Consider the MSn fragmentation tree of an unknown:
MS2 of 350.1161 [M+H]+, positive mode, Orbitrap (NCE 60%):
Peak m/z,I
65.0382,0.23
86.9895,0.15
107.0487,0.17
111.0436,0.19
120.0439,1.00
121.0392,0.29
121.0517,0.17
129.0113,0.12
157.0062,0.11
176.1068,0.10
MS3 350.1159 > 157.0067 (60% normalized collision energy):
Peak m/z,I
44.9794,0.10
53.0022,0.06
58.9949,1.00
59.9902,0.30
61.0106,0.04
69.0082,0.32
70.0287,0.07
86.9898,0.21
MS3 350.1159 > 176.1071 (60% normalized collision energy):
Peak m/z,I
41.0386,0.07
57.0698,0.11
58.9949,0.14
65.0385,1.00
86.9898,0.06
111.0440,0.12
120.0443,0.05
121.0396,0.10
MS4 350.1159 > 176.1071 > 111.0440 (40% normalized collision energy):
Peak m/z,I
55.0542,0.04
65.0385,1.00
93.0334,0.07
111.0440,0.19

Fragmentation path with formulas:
C16H20N3O4S+ -(C11H15NO2)-> C5H5N2O2S+
C16H20N3O4S+ -(C5H6N2O3S)-> C11H14NO+
Formula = C16H19N3O4S
Smiles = CCCCOc1ccc(C=NNC2=NC(=O)C(CC(=O)O)S2)cc1
